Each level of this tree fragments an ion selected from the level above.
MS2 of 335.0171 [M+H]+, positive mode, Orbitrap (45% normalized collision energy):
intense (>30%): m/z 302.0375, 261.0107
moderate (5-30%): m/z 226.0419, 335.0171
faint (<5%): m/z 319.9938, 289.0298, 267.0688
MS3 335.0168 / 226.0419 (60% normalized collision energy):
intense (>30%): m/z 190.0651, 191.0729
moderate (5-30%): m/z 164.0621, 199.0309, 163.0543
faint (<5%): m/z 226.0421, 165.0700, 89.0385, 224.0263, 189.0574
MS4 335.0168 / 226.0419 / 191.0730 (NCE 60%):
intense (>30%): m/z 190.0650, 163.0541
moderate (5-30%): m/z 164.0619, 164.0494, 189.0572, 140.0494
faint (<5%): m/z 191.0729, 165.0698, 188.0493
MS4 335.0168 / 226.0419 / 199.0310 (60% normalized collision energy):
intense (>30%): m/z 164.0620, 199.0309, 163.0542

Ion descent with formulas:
C16H13Cl2N2S+, minus C2H4ClNS gives C14H9ClN+, minus Cl gives C14H9N+
C16H13Cl2N2S+, minus C2H4ClNS gives C14H9ClN+, minus CHN gives C13H8Cl+
1. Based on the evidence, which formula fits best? C16H12Cl2N2S
2. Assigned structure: CN1C(=S)CN=C(c2ccccc2Cl)c2cc(Cl)ccc21
